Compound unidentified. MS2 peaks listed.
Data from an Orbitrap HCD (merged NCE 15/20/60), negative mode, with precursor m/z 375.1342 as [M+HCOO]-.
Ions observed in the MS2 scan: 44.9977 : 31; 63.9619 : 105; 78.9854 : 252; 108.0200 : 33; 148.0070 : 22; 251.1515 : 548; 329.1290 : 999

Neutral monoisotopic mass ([M+HCOO]-): 375.1342 - 44.9982 = 330.1360 Da
Mass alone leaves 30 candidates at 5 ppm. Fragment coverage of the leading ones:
C13H22N4O4S -0.5 ppm, 100%
C8H23ClN8O2S +2.0 ppm, 98%
C14H23FN4S2 +3.6 ppm, 99%
C14H18N8S -4.6 ppm, 99%
Since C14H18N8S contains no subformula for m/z 148.0070, and C13H22N4O4S yields C4H6NO3S-, the latter is preferred.
Formula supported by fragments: C13H22N4O4S, -0.5 ppm, RDBE 5.
MS2 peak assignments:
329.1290 C13H21N4O4S-, loss of formic acid from the adduct (CH2O2)
251.1515 C12H19N4O2-, loss of C2H4O4S
108.0200 C4H2N3O-, loss of C10H21NO5S
78.9854 CH3O2S-, loss of C13H20N4O4
63.9619 O2S-, loss of C14H23N4O4
Likely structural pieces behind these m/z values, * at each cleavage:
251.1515 *N(C)CC(=O)Nc1cnn(CC2CCOCC2)c1
108.0200 *C(=O)Nc1cnn(*)c1
78.9854 *S(C)(=O)=O
Spectrum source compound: CN(CC(=O)Nc1cnn(CC2CCOCC2)c1)S(C)(=O)=O, C13H22N4O4S.
